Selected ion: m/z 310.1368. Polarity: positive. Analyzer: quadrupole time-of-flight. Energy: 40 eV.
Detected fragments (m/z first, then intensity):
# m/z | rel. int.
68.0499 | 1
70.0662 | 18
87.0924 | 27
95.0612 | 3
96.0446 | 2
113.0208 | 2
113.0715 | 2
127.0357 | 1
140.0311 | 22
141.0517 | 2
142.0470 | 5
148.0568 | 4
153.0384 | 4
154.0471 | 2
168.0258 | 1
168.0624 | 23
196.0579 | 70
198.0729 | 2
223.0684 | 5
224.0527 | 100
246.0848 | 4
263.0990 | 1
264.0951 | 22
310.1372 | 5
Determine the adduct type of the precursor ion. [M+H]+. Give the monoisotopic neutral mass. 309.1289. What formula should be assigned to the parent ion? C15H18F2N3O2+. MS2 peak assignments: 224.0527 C11H8F2NO2+, 196.0579 C10H8F2NO+, 87.0924 C4H11N2+. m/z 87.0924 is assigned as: C4H11N2+. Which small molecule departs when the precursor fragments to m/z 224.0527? C4H10N2. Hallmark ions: 70.0662 = pyrrolinium (proline/pyrrolidine immonium). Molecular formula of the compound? C15H17F2N3O2. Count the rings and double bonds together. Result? 8. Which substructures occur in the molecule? amide, lactam, primary amine, benzene ring, pyrrolidine, aryl fluoride. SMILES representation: NC1CCN(C(=O)C2CCN(c3ccc(F)c(F)c3)C2=O)C1.
